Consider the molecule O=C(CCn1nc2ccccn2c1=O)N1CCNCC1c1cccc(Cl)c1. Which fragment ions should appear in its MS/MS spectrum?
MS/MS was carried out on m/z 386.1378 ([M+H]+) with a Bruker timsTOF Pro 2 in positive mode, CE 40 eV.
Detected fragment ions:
136.0513:100[C6H6N3O+] 98.0606:19[C5H8NO+] 190.0617:14[C9H8N3O2+] 148.0511:12[C7H6N3O+] 234.0690:9[C13H13ClNO+] 233.0847:6[C13H14ClN2+] 251.0954:4[C13H16ClN2O+] 180.0579:2[C10H11ClN+] 154.0425:2[C8H9ClN+] 197.0845:2[C10H14ClN2+]
CCS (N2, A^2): 190.8
